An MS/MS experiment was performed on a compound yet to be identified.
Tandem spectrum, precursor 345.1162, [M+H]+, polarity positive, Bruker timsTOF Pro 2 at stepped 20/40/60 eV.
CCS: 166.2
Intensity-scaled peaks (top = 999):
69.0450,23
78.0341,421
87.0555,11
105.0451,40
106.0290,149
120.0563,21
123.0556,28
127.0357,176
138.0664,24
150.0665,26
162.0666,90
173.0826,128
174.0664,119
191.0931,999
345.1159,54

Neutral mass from [M+H]+: 345.1162 - 1.0073 = 344.1089 Da.
Taking C17H14F2N4O2 from the 87 candidates at 10 ppm (+1.3 ppm error, RDBE 12).
My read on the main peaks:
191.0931 C9H11N4O+, loss of C8H4F2O
174.0664 C9H8N3O+, loss of C8H7F2NO
173.0826 C9H9N4+, loss of C8H6F2O2
127.0357 C7H5F2+, loss of C10H10N4O2
78.0341 C5H4N+, loss of C12H11F2N3O2
Structure: C(=O)(Cc1cc(F)ccc1F)NCCc1noc(-c2ccccn2)n1 (C17H14F2N4O2).
